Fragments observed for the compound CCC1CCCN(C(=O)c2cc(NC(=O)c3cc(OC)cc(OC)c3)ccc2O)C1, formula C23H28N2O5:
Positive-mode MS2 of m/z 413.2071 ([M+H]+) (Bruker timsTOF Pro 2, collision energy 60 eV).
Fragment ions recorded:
165.0554 100
137.0601 69
122.0368 46
107.0497 15
114.1282 12
77.0390 9
300.0872 8
107.0130 5
109.0650 5
214.0511 3
134.0241 3
92.0264 3
94.0421 3
151.0396 2
162.0189 2
Collision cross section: 206.4
